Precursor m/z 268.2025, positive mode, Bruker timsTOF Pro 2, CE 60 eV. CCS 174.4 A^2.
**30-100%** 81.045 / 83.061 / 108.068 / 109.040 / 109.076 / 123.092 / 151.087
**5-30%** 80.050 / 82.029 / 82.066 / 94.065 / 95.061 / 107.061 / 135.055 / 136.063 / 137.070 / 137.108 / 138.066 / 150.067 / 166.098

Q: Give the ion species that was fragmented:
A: [M+H]+
Q: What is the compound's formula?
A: C14H25N3O2
Q: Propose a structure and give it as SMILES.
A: n1(C)nc(C(C)C)cc1C(=O)NCC(O)C(C)CC
